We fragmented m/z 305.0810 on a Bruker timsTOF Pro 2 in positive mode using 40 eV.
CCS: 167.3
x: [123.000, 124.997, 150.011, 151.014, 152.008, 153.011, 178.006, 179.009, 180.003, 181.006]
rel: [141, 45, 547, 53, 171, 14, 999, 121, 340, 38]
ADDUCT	[M+H]+
FORMULA	C14H13ClN4O2
PRECURSOR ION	C14H14ClN4O2+
FRAGMENTS	178.006 C9H5ClNO+; 150.011 C8H5ClN+
SMILES	Cc1noc(C(C)NC(=O)c2[nH]c3ccccc3c2Cl)n1
